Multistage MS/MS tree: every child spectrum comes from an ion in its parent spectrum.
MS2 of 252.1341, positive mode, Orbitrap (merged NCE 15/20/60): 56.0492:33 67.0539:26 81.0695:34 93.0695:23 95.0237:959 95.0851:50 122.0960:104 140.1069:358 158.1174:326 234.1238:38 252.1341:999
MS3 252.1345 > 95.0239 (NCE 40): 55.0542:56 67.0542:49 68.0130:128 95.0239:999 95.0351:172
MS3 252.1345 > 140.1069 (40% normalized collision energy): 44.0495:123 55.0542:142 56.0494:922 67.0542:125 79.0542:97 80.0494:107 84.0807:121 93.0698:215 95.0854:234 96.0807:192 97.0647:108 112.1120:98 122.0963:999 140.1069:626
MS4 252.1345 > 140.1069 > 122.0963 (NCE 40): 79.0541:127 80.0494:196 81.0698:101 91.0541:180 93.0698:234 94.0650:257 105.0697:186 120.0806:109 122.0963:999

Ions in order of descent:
C12H18N3O3+ -(C8H15NO2)-> C4H3N2O+
C12H18N3O3+ -(C4H4N2O2)-> C8H14NO+ -(H2O)-> C8H12N+
{"adduct": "[M+H]+", "formula": "C12H17N3O3", "smiles": "O=C(O)CCC1CCN(C(=O)c2cn[nH]c2)CC1"}
